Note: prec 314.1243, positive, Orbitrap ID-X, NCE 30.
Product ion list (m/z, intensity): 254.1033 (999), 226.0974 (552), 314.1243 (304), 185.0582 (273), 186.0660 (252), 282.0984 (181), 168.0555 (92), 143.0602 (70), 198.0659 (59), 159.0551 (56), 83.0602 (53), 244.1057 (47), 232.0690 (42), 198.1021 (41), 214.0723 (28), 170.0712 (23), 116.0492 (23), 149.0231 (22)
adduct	[M+H]+
formula	C15H15N5O3
smiles	CCC(C(=O)OC)n1cnc2c(nnn2-c2ccccc2)c1=O
